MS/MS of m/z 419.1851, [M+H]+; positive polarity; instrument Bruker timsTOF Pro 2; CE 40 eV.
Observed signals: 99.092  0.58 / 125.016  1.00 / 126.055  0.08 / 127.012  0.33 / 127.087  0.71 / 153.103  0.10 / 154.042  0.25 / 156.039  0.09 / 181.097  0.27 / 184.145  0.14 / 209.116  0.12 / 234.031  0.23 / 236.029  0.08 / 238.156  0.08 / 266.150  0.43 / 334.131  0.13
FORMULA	C21H27ClN4O3
SMILES	c1cccc(Cl)c1CN1CC(C(=O)N2CCN(CC(=O)NC3CC3)CC2)CC1=O
